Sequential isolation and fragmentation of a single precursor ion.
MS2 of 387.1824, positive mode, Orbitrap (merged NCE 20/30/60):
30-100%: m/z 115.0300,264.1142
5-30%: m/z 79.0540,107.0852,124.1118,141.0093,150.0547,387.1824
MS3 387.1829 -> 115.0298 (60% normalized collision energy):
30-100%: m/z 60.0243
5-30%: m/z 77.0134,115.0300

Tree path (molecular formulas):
C20H24FN4O3+ -(C16H20N2O2)-> C4H4FN2O+
adduct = [M+H]+
formula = C20H23FN4O3
smiles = COc1cccc(NC(=O)N2CC3CCCC3(COc3ncc(F)cn3)C2)c1
